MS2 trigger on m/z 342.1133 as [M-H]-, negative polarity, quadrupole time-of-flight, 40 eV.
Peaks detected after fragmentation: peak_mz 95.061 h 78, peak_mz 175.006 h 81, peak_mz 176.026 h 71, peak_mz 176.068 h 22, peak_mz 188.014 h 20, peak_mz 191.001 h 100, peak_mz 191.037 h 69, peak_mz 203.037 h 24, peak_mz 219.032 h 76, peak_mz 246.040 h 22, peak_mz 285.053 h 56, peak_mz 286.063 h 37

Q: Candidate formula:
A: C17H18ClN5O
Q: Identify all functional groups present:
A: amide; benzene ring; pyrazole; aryl chloride
Q: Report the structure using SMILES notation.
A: n1(C)nc(C)cc1C(=O)Nc1cnn(-c2cccc(Cl)c2)c1CC
Q: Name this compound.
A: N-[1-(3-chlorophenyl)-5-ethyl-1H-pyrazol-4-yl]-1,3-dimethyl-1H-pyrazole-5-carboxamide
